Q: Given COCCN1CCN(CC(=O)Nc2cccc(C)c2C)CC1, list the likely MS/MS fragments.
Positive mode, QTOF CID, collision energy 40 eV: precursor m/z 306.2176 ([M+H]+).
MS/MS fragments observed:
{"mass_to_charge": [70.0650, 82.0651, 97.0764, 98.0844, 114.0919, 125.1078, 142.1106, 157.1342], "I": [13, 7, 19, 100, 23, 8, 21, 38]}
CCS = 176.6
